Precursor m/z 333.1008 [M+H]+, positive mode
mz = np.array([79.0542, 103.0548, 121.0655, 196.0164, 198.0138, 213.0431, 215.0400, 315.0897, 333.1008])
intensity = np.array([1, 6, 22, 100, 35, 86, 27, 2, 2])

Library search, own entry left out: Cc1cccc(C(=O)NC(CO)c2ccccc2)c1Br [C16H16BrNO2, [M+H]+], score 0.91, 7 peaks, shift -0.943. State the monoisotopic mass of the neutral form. 332.0928. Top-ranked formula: C17H17ClN2O3. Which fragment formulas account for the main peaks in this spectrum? 213.0431 C9H10ClN2O2+, 196.0164 C9H7ClNO2+, 121.0655 C8H9O+, 103.0548 C8H7+. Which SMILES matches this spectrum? CC(=O)Nc1ccc(Cl)c(C(=O)NC(CO)c2ccccc2)c1. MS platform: Bruker timsTOF Pro 2. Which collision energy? 20 eV. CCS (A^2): 178.9.
